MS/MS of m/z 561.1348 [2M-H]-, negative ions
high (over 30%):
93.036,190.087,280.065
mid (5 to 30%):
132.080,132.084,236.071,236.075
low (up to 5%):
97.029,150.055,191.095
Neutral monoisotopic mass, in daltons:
281.0722
Empirical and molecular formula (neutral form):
C13H15NO4S
Note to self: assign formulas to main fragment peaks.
280.065 C13H14NO4S-, 236.075 C12H14NO2S-, 190.087 C11H12NO2-, 150.055 C8H8NO2-, 132.080 C9H10N-, 93.036 C6H5O-
How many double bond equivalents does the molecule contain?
7
Predicted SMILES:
O=C(COc1ccccc1)NC1(C(=O)O)CCSC1
Instrument:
Bruker timsTOF Pro 2
Which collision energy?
stepped 20/40/60 eV
Collision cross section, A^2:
226.1
